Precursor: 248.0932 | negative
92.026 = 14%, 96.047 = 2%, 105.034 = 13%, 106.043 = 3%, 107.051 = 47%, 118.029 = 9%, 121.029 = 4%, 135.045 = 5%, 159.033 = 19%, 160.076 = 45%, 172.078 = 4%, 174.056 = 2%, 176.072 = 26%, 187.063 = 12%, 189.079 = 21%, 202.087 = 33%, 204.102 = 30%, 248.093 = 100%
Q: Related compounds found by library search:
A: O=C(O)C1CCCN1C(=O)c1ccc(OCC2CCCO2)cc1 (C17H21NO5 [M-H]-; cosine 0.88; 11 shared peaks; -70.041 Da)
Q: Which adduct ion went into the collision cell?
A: [M-H]-
Q: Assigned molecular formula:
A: C13H15NO4
Q: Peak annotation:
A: 202.087 C12H12NO2-, 160.076 C10H10NO-, 107.051 C7H7O-
Q: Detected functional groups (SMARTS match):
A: carboxylic acid, amide, methoxy, benzene ring, pyrrolidine
Q: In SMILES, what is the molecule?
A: COc1ccc(C(=O)N2CCCC2C(=O)O)cc1
Q: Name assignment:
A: 1-(4-methoxybenzoyl)pyrrolidine-2-carboxylic acid
Q: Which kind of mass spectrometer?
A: Bruker timsTOF Pro 2
Q: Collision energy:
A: stepped 20/40/60 eV
Q: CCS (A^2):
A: 162.1
